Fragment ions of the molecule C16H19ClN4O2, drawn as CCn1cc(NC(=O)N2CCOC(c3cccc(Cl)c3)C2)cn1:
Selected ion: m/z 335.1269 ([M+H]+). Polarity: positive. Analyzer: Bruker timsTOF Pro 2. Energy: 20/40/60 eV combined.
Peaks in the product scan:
82.0415: I = 0.026 (C3H4N3+)
110.0358: I = 0.369 (C4H4N3O+)
138.0671: I = 1.000 (C6H8N3O+)
198.0691: I = 0.189 (C10H13ClNO+)
335.1274: I = 0.572 (C16H20ClN4O2+)
Collision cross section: 185.2
